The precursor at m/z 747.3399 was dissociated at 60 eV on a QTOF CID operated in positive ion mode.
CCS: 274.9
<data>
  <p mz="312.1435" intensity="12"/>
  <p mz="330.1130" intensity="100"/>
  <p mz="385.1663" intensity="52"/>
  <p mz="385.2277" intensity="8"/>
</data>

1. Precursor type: [2M+Na]+
2. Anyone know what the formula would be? C21H22N4O2
